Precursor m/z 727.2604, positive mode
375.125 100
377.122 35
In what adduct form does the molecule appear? [2M+Na]+. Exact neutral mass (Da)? 352.1354. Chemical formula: C18H22ClFN2O2. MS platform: Bruker timsTOF Pro 2. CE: stepped 20/40/60 eV. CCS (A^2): 255.0.
